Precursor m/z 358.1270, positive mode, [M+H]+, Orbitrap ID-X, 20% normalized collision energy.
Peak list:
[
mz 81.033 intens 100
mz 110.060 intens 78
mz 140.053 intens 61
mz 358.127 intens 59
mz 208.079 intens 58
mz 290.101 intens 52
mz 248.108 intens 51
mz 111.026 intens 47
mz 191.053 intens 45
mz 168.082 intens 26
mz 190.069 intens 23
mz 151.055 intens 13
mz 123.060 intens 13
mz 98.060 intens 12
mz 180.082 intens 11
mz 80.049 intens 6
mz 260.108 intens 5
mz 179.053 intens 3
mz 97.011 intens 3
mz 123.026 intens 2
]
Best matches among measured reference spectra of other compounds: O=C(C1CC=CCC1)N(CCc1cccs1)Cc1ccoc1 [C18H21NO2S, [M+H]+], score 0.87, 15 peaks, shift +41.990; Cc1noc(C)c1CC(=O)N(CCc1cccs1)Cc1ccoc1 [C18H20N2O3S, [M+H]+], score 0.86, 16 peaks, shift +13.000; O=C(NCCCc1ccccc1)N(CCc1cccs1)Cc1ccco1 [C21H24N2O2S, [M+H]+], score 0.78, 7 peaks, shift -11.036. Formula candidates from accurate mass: C12H21F6NO2S (0.0 ppm), C20H20FNO2S (-0.4 ppm), C15H15N7O4 (+3.3 ppm), C19H19NO6 (-4.2 ppm), C15H23N3O3S2 (+4.6 ppm); 37 CHNOPSFCl formulas within 5 ppm. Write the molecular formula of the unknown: C20H20FNO2S. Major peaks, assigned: 290.101 C16H17FNOS+, 208.079 C11H14NOS+, 140.053 C7H10NS+, 110.060 C6H8NO+, 81.033 C5H5O+. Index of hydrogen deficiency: 11. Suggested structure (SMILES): O=C(CCc1ccccc1F)N(CCc1cccs1)Cc1ccoc1.
